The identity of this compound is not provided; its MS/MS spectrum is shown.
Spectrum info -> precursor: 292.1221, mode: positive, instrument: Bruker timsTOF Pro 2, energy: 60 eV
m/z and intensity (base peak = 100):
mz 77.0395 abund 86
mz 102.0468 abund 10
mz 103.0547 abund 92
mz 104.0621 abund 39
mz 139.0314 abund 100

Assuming [M+H]+, what neutral mass results? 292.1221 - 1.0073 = 291.1148 Da.
27 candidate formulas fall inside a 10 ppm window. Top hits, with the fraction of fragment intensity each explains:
C10H15F2N5O3 +1.8 ppm, 100%
C13H17N5OS -1.9 ppm, 100%
C15H18ClN3O +3.4 ppm, 100%
C18H14FN3 -8.1 ppm, 100%
C16H13N5O +9.7 ppm, 100%
NOTE: C15H18ClN3O and C18H14FN3 tie on coverage -> reporting C15H18ClN3O (+3.4 ppm, RDBE 8)
Diagnostic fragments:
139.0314 C8H8Cl+, loss of C7H11N3O
104.0621 C8H8+, loss of C7H11ClN3O
103.0547 C8H7+, loss of C7H12ClN3O
102.0468 C8H6+, loss of C7H13ClN3O
77.0395 C6H5+, loss of C9H14ClN3O; phenyl
Fragment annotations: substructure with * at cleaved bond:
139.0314 *Cc1ccc(C)c(Cl)c1
104.0621 *Cc1ccc(C)c(*)c1
103.0547 *Cc1ccc(C)c(*)c1
102.0468 *Cc1ccc(C)c(*)c1
Final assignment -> N-[(3-chloro-4-methylphenyl)methyl]-1-(5-methyl-1,2,4-oxadiazol-3-yl)cyclobutan-1-amine, C15H18ClN3O, c1(Cl)cc(CNC2(c3noc(C)n3)CCC2)ccc1C
